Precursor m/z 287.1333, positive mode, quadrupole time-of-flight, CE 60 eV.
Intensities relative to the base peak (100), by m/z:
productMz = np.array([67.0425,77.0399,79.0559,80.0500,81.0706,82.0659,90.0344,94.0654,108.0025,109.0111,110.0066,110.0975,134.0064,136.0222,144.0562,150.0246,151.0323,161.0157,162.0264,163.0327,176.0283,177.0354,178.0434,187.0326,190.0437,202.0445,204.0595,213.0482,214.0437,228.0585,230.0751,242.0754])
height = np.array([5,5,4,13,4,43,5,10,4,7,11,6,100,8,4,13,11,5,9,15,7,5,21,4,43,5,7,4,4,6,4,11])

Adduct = [M+H]+
Formula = C15H18N4S
Rdbe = 9
Name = N-[6-(thiophen-2-yl)pyrimidin-4-yl]-1-azabicyclo[2.2.2]octan-3-amine
Smiles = c1csc(-c2cc(NC3CN4CCC3CC4)ncn2)c1
